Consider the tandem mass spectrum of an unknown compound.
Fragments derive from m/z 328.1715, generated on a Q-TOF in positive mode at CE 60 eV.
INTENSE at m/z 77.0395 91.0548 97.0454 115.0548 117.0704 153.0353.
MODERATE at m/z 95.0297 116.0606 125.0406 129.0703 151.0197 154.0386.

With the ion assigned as [M+H]+, the free molecule has mass 328.1715 - 1.0073 = 327.1642.
Formula: C20H22FNO2, +2.3 ppm, RDBE 10 (one of 32 candidates at 10 ppm).
Which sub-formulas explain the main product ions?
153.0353 C8H6FO2+, loss of C12H17N
151.0197 C8H4FO2+, loss of C12H19N
129.0703 C10H9+, loss of C10H14FNO2
117.0704 C9H9+, loss of C11H14FNO2
97.0454 C6H6F+, loss of C14H17NO2
95.0297 C6H4F+, loss of C14H19NO2
91.0548 C7H7+, loss of C13H16FNO2; benzyl/tropylium
Fragment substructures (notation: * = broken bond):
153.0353 *Cc1ccc(F)cc1C(=O)O
151.0197 *Cc1ccc(F)cc1C(=O)O
117.0704 *CC(C*)c1ccccc1
97.0454 *c1ccc(F)cc1*
Note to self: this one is CC1(C)CC(c2ccccc2)CN1Cc1ccc(F)cc1C(=O)O, C20H22FNO2.
